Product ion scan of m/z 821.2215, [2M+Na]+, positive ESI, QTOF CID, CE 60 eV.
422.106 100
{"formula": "C19H18FN5O2S"}
